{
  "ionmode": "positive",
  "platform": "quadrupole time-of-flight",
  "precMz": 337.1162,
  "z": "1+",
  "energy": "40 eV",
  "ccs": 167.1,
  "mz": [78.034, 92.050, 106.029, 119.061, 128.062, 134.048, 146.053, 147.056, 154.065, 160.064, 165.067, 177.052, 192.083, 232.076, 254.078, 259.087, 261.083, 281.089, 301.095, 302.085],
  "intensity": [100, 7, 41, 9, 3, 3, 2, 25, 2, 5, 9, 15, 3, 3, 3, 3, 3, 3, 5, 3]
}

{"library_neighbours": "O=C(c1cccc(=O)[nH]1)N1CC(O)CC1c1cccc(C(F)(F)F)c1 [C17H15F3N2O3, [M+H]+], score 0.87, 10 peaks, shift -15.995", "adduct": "[M+H]+", "formula": "C17H15F3N2O2", "groups": "amide, alcohol, benzene ring, pyridine, pyrrolidine, trifluoromethyl", "smiles": "O=C(c1ccccn1)N1CC(O)CC1c1ccccc1C(F)(F)F"}
